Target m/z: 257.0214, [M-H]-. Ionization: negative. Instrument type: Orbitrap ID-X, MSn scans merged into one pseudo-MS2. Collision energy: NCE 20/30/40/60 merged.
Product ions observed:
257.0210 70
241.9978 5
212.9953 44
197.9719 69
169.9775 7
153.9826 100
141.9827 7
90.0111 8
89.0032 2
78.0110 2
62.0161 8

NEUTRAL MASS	258.0295
PRECURSOR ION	C11H10ClO5-
FORMULA	C11H11ClO5
GROUPS	lactone; phenol; alcohol; methoxy; benzene ring; aryl chloride
SMILES	COc1cc2c(c(O)c1Cl)C(=O)OC(C)C2O
NAME	4-hydroxy-6-methoxy-7-chloromellein
